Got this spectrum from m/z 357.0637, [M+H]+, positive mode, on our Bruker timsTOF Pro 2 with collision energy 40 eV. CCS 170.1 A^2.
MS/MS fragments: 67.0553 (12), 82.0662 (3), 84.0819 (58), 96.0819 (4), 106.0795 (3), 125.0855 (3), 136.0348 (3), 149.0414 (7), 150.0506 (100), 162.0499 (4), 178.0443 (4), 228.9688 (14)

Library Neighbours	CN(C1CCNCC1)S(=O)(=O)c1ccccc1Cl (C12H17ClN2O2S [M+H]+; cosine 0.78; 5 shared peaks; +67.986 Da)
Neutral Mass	356.0558
Formula	C15H21BrN2OS
Smiles	C(N)(CNC(=O)CSc1cc(C)c(Br)cc1C)C1CC1
